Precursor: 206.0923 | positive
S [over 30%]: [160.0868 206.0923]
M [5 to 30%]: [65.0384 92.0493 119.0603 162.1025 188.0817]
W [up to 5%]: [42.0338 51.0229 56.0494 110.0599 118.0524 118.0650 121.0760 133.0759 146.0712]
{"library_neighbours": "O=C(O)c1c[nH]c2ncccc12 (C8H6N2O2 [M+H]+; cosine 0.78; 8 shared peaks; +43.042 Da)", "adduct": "[M+H]+", "formula": "C10H11N3O2", "fragments": "188.0817 C10H10N3O+; 162.1025 C9H12N3+; 160.0868 C9H10N3+", "neutral_losses": "H2O (water) to 188.0817, CO2 (carbon dioxide) to 162.1025, CH2O2 (formic acid (or H2O + CO)) to 160.0868", "smiles": "Cc1nc2c(cc1C(=O)O)c(C)nn2C", "name": "1,3,6-trimethyl-1H-pyrazolo[3,4-b]pyridine-5-carboxylic acid", "instrument": "Orbitrap ID-X, MSn scans merged into one pseudo-MS2", "collision_energy": "NCE 20/40/45/60 merged"}
